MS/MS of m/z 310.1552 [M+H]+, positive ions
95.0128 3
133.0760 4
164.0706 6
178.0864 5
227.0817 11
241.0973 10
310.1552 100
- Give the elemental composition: C18H19N3O2
- Top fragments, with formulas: 178.0864 C10H12NO2+; 164.0706 C9H10NO2+; 133.0760 C8H9N2+
- Which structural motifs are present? amide, benzene ring, piperidine, furan, imidazole
- Inferred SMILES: o1cccc1C(=O)N1CCCCC1c1nc2ccccc2n1C
- Identify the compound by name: furan-2-yl[2-(1-methyl-1H-benzimidazol-2-yl)piperidin-1-yl]methanone
- Instrument: Orbitrap ID-X
- Collision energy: NCE 20
